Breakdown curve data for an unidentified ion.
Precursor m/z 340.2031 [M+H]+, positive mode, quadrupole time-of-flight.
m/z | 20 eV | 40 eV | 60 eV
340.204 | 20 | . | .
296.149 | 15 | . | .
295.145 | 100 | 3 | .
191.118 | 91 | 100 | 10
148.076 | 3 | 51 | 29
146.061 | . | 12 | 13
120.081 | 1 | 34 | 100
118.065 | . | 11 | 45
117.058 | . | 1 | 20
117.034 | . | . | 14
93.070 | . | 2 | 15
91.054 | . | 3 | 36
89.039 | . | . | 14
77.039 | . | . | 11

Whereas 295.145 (C18H19N2O2+) is the most intense fragment under gentle conditions, 120.081 (C8H10N+) prevails under harsh ones.
- Deduce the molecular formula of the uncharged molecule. C20H25N3O2
- In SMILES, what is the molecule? CCc1ccccc1NC(=O)CNc1cc(C(=O)N(C)C)ccc1C
